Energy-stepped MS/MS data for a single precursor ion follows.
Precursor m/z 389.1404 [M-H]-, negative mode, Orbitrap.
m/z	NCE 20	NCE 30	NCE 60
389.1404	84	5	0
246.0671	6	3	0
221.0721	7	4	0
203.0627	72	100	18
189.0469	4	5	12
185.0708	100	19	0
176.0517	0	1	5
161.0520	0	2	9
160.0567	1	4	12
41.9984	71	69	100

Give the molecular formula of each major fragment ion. 203.0627 C11H8FN2O-; 189.0469 C10H6FN2O-; 41.9984 CNO-. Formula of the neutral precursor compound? C22H19FN4O2. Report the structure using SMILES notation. O=C(Cn1cnc(-c2ccc(F)cc2)cc1=O)NCCc1c[nH]c2ccccc12.
